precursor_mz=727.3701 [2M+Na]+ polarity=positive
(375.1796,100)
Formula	C20H24N4O2
Fragments	375.1796 C20H24N4NaO2+
Instrument	Bruker timsTOF Pro 2
Collision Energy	40 eV
Ccs	287.6
